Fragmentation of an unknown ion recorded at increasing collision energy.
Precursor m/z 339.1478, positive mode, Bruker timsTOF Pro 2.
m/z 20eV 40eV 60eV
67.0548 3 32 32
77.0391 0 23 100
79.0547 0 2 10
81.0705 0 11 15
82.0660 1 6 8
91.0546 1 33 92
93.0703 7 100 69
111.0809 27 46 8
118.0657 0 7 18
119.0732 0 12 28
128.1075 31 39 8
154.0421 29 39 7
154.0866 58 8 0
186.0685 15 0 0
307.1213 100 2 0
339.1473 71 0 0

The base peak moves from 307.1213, C16H20ClN2O2+, at the lowest energy to 77.0391, C6H5+, at the highest.
- Fragmented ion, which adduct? [M+H]+
- Elemental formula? C17H23ClN2O3
- Connectivity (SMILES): COC(CNC(=O)N1C2CCC1C(CO)C2)c1cccc(Cl)c1
- Common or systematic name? N-[2-(3-chlorophenyl)-2-methoxyethyl]-2-(hydroxymethyl)-7-azabicyclo[2.2.1]heptane-7-carboxamide
